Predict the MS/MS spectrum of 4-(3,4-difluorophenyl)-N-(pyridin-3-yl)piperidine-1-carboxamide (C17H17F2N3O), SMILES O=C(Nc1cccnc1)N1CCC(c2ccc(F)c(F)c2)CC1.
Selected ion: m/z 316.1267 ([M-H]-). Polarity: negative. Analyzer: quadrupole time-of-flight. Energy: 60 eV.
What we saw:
80.0505:7[C5H6N-] 93.0141:37[C6H2F-] 93.0459:9[C5H5N2-] 113.0209:100[C6H3F2-] 119.0269:26[C6H3N2O-] 139.0353:18[C8H5F2-] 165.0524:28[C10H7F2-] 177.0522:11[C11H7F2-]
